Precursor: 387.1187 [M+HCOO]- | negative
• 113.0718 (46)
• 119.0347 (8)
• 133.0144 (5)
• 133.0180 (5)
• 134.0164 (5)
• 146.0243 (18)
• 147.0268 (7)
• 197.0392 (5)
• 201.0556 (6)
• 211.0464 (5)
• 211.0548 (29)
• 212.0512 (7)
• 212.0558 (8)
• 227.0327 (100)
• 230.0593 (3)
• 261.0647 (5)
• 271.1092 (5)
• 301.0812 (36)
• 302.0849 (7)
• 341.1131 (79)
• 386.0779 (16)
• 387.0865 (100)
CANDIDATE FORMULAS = C10H20ClFN6O4 (-4.0 ppm), C16H17F3N2O3 (+4.0 ppm), C14H28ClO3PS (+5.7 ppm), C9H23ClN8S2 (+8.6 ppm); 77 CHNOPSFCl formulas within 10 ppm
FORMULA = C16H17F3N2O3
NEUTRAL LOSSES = CH2O2 (formic acid from the adduct) to 341.1131
SMILES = C=CCOc1ccc(C(F)(F)F)cc1C(=O)N1CCC(C(N)=O)C1
NAME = 1-[2-(prop-2-en-1-yloxy)-5-(trifluoromethyl)benzoyl]pyrrolidine-3-carboxamide
INSTRUMENT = Bruker timsTOF Pro 2
COLLISION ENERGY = 20 eV
CCS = 183.6
